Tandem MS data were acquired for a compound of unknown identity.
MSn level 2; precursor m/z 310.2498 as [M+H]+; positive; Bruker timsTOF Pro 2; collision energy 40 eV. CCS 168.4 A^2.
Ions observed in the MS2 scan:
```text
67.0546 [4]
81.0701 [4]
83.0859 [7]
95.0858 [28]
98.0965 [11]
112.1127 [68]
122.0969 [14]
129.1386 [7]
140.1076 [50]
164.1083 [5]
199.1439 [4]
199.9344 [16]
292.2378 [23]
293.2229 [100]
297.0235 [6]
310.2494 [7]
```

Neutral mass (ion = [M+H]+): 310.2498 - 1.0073 = 309.2425 Da.
Searched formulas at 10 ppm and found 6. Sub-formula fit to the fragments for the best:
C10H31N9S +0.7 ppm, 58%
C14H32FN3O3 -0.8 ppm, 39%
C17H31N3O2 +2.9 ppm, 94%
C12H32ClN7 +5.7 ppm, 32%
C10H28FN9O +7.9 ppm, 63%
The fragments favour C17H31N3O2 (+2.9 ppm; RDBE 4).
Annotated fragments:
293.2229 C17H29N2O2+, loss of ammonia (H3N)
292.2378 C17H30N3O+, loss of water (H2O)
140.1076 C8H14NO+, loss of C9H18N2O
112.1127 C7H14N+, loss of C10H18N2O2
95.0858 C7H11+, loss of C10H21N3O2
With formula C17H31N3O2, the structure that explains the spectrum is CC(=O)N1CCC(CCC(=O)N2CCCC(C)C2CN)CC1.
